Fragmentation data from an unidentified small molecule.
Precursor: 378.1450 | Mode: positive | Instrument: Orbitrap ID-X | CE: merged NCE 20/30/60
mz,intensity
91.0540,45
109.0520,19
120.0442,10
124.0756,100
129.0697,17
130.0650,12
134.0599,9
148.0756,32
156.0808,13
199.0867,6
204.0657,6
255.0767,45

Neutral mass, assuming [M+H]+: 378.1450 - 1.0073 = 377.1377 Da.
Filtering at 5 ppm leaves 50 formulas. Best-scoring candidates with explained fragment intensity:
C21H19N3O4 +0.4 ppm, 100%
C14H19N9O2S -1.4 ppm, 100%
C11H17F2N9O4 +1.5 ppm, 100%
Rather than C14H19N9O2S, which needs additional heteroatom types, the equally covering C21H19N3O4 is selected (+0.4 ppm, RDBE 14).
Interpreting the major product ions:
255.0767 C14H11N2O3+, loss of C7H9NO
148.0756 C9H10NO+, loss of C12H10N2O3
130.0650 C9H8N+, loss of C12H12N2O4
124.0756 C7H10NO+, loss of C14H10N2O3
120.0442 C7H6NO+, loss of C14H14N2O3
109.0520 C6H7NO+, loss of C15H13N2O3
91.0540 C7H7+, loss of C14H13N3O4; benzyl/tropylium
Parts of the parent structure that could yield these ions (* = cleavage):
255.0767 *CC(NC(=O)c1cc(Cc2ccccc2)on1)C(*)=O
124.0756 *Oc1ccccc1N(*)C
120.0442 *Oc1ccccc1N(*)C
91.0540 *Cc1ccccc1
Everything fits CN1C(=O)C(NC(=O)c2cc(Cc3ccccc3)on2)COc2ccccc21, a C21H19N3O4 molecule.
